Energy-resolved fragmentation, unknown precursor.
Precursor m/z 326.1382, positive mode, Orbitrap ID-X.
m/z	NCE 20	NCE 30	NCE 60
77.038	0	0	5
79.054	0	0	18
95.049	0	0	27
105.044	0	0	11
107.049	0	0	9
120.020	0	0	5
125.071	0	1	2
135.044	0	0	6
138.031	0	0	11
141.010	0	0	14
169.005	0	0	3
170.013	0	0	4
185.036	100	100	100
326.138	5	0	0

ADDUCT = [M+H]+
FRAGMENTS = 185.036 C9H10ClO2+, 141.010 C7H6ClO+
FORMULA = C14H20ClN5O2
SMILES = CCCCn1nnnc1NCc1cc(Cl)c(OC)c(OC)c1
NAME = 1-butyl-N-(3-chloro-4,5-dimethoxybenzyl)-1H-tetrazol-5-amine
